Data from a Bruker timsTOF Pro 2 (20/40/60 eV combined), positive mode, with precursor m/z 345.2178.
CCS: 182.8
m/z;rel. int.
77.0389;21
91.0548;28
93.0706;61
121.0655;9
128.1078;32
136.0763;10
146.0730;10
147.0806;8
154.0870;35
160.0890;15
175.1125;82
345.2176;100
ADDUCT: [M+H]+
NEUTRAL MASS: 344.2100
DIAGNOSTIC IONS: 91.0548 = benzyl/tropylium; 77.0389 = phenyl
FORMULA: C20H28N2O3
GROUPS: alcohol; methoxy; urea; benzene ring; piperidine; pyrrolidine
SMILES: COc1ccc2c(c1)CCCC2CNC(=O)N1C2CCC1CC(O)C2
NAME: 3-hydroxy-N-[(6-methoxy-1,2,3,4-tetrahydronaphthalen-1-yl)methyl]-8-azabicyclo[3.2.1]octane-8-carboxamide
